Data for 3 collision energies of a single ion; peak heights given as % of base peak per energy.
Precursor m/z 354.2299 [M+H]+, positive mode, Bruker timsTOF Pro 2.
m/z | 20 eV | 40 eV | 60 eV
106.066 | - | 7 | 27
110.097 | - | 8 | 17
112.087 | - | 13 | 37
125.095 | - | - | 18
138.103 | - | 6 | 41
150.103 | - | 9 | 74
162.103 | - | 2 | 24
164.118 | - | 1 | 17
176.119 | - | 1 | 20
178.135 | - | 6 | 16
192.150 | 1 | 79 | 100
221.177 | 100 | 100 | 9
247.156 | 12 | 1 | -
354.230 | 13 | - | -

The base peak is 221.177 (C12H21N4+) when the collision energy is low and 192.150 (C11H18N3+) when it is high.
{"fragments": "247.156 C13H19N4O+; 221.177 C12H21N4+; 192.150 C11H18N3+; 178.135 C10H16N3+; 176.119 C10H14N3+; 164.118 C9H14N3+; 162.103 C9H12N3+; 150.103 C8H12N3+", "formula": "C20H27N5O", "smiles": "c1(C2CC2)cc[nH]c1C(=O)N1CC(c2nc(C(C)C)n[nH]2)C(C2CC2)C1"}
